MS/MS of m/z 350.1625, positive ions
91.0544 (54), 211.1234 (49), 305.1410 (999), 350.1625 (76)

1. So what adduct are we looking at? [M+H]+
2. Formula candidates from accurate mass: C15H28Cl2F3N (+0.4 ppm), C19H19N5O2 (+3.9 ppm), C14H19F4N5O (+7.6 ppm); 51 CHNOPSFCl formulas within 10 ppm
3. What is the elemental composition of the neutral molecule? C19H19N5O2
4. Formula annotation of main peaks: 305.1410 C18H17N4O+; 211.1234 C14H15N2+; 91.0544 C7H7+
5. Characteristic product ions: 91.0544 = benzyl/tropylium
6. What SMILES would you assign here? NC(=O)CN(Cc1ccccc1)c1cccc(NC(=O)c2cc[nH]n2)c1
7. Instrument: Bruker timsTOF Pro 2
8. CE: 20 eV
